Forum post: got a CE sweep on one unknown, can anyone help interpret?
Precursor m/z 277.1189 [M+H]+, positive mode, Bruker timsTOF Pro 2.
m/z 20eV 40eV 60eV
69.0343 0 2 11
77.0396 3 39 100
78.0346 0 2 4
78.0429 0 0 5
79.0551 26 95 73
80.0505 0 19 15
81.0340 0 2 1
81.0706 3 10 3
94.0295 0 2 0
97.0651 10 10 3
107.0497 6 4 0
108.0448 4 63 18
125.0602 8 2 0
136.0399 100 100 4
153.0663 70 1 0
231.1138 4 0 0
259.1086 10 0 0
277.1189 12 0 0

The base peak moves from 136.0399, C7H6NO2+, at the lowest energy to 77.0396, C6H5+, at the highest.
{"fragments": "153.0663 C7H9N2O2+; 136.0399 C7H6NO2+; 108.0448 C6H6NO+; 97.0651 C6H9O+; 81.0706 C6H9+; 80.0505 C5H6N+; 79.0551 C6H7+; 77.0396 C6H5+", "formula": "C14H16N2O4", "smiles": "O=C(NC1CC(C(=O)O)C2CC12)c1ncoc1C1CC1"}
